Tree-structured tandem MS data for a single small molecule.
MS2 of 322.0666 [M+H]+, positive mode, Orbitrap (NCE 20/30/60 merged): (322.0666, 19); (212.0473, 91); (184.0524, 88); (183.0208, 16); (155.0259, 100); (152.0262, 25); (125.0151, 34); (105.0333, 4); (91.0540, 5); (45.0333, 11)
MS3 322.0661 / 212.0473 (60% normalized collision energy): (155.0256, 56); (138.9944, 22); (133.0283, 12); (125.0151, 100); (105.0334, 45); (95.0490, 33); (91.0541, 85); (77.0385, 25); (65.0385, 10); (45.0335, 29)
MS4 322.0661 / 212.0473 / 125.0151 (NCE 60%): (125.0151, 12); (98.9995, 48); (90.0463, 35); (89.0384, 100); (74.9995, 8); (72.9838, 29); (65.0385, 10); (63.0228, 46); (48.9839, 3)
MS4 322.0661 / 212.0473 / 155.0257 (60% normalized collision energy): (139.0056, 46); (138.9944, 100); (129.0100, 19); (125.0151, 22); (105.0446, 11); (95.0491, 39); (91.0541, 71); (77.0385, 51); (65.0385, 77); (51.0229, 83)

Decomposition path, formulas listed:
C16H17ClNO2S+, minus C6H6S gives C10H11ClNO2+, minus C3H5NO2 gives C7H6Cl+
C16H17ClNO2S+, minus C6H6S gives C10H11ClNO2+, minus C2H3NO gives C8H8ClO+
formula: C16H16ClNO2S
smiles: COC(=O)C(c1ccccc1Cl)N1CCc2ccsc2C1
